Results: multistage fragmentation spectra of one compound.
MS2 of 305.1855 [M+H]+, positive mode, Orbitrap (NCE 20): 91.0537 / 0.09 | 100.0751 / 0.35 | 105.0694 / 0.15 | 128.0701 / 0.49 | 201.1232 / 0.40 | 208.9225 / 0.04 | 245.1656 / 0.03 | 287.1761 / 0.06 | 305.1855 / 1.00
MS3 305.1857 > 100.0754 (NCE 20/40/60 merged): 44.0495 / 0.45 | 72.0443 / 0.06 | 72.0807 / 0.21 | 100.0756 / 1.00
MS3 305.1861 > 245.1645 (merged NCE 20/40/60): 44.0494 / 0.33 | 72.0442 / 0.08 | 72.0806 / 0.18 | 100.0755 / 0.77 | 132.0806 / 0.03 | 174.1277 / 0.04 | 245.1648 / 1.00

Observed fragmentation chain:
C17H25N2O3+ -(C12H15NO2)-> C5H10NO+
C17H25N2O3+ -(C2H4O2)-> C15H21N2O+
- What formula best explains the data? C17H24N2O3
- Give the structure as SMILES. CCN1CCOC(CC(=O)Nc2ccc(C(C)C)cc2)C1=O
